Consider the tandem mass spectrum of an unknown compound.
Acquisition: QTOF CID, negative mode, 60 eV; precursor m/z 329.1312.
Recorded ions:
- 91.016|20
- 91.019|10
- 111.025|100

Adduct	[M-H]-
Formula	C18H19FN2O3
Smiles	O=C(Nc1cccc(CN2CCOCC2)c1)c1c(O)cccc1F
